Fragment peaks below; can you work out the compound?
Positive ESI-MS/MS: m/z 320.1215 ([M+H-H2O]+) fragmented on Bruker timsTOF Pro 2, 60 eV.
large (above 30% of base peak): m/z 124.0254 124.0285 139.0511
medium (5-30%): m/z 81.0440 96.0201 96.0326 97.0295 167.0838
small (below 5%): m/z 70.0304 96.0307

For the [M+H-H2O]+ case the neutral comes to 320.1215 + 17.0033 = 337.1248 Da.
Candidates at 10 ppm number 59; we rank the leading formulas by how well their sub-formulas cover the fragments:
C13H18F3N3O4 -0.5 ppm, 100%
C11H23N5O3S2 +1.7 ppm, 100%
C16H17F2N3O3 +2.9 ppm, 100%
C10H20ClN7O4 -5.2 ppm, 100%
Fragment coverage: C16H17F2N3O3 equals C13H18F3N3O4. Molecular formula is C16H17F2N3O3 (+2.9 ppm, RDBE 9).
Explaining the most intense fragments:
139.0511 C6H7N2O2+, loss of C10H9F2N
124.0254 C5H4N2O2+, loss of C11H12F2N
97.0295 C5H5O2+, loss of C11H11F2N3
96.0307 C4H4N2O+, loss of C12H12F2NO
81.0440 C4H5N2+, loss of C12H11F2NO2
70.0304 C3H4NO+, loss of C13H12F2N2O
Possible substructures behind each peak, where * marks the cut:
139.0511 *C(=O)c1cc(OC)n(C)n1
81.0440 *c1cc(*)n(C)n1
Identification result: 5-(3,4-difluorophenyl)-1-(5-methoxy-1-methyl-1H-pyrazole-3-carbonyl)pyrrolidin-3-ol (C16H17F2N3O3) with SMILES COc1cc(C(=O)N2CC(O)CC2c2ccc(F)c(F)c2)nn1C.
